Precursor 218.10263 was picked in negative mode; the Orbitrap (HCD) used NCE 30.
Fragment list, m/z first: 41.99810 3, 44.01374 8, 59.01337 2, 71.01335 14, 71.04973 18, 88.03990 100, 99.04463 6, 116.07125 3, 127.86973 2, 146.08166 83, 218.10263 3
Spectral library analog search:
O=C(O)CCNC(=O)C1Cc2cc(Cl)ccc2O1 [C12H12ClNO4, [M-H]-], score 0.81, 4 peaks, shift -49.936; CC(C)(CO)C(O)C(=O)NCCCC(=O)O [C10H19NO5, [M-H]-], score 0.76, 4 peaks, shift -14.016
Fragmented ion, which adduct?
[M-H]-
Formulas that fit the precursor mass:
C10H18FNOS (+2.7 ppm), C9H17NO5 (-3.5 ppm), C5H13F4N5 (-3.7 ppm)
Candidate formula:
C9H17NO5
Structural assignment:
CC(C)(CO)C(O)C(=O)NCCC(=O)O
Substance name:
pantothenic acid
Source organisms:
Caenorhabditis elegans
